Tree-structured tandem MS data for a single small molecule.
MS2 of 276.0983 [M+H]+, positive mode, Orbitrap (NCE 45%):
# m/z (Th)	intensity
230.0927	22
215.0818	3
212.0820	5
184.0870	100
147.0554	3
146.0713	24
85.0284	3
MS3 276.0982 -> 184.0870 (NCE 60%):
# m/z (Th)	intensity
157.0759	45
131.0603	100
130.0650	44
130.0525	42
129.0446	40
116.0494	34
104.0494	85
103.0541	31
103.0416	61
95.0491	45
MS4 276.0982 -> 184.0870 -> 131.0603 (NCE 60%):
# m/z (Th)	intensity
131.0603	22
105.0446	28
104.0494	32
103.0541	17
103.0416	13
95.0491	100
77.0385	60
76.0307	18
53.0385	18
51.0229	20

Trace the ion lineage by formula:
C13H14N3O4+ -(C2H4O4)-> C11H10N3+ -(C3H3N)-> C8H7N2+
Q: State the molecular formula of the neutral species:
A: C13H13N3O4
Q: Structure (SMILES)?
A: O=C(O)CCC(Nc1ncnc2ccccc12)C(=O)O
